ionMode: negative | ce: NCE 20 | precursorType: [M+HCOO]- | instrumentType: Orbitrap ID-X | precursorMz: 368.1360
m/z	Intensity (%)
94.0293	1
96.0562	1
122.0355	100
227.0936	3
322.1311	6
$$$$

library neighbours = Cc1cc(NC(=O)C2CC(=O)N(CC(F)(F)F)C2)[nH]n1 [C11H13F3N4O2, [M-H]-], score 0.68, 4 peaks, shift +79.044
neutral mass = 323.1382
candidate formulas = C9H21N7O4S (+0.7 ppm), C9H18F5N5O2 (-0.8 ppm), C17H17N5O2 (-1.3 ppm), C11H23Cl2N7 (-4.3 ppm); 18 CHNOPSFCl formulas within 5 ppm
formula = C17H17N5O2
smiles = Cc1cn[nH]c1NC(=O)Nc1ccc(Cn2ccccc2=O)cc1
